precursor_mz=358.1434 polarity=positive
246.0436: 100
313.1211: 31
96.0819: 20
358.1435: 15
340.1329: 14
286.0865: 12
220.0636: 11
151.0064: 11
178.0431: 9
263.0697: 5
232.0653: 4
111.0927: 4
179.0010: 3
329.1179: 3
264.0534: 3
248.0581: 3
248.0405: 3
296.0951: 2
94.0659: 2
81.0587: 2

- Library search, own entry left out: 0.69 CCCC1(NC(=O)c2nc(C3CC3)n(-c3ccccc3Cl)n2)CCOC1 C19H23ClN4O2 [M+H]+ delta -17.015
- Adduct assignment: [M+H]+
- Suggest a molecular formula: C18H20ClN5O
- Functional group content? amide; secondary amine; benzene ring; pyrrolidine; aryl chloride
- Identify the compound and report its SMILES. O=C(c1nc(C2CC2)n(-c2ccccc2Cl)n1)N1CCC2CNCC21
- Instrument: Bruker timsTOF Pro 2
- Collision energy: 40 eV
- CCS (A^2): 185.2
